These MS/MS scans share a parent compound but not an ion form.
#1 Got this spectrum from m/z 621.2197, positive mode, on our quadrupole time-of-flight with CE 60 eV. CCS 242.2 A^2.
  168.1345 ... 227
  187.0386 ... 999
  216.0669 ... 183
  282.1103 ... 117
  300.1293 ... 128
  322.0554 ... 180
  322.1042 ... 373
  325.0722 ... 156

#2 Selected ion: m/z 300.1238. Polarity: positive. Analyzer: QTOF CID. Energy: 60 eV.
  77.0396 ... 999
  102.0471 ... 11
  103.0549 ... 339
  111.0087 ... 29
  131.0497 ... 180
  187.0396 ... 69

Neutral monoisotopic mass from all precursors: 299.1152 from 621.2197 as [2M+Na]+, 299.1165 from 300.1238 as [M+H]+.
1. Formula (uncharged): C17H17NO4
2. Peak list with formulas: from the [M+H]+ precursor, 187.0396 C11H7O3+; 131.0497 C9H7O+; 77.0396 C6H5+
3. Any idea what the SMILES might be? O=C(c1ccc(Oc2ccccc2)o1)N1CC(O)C2(CC2)C1
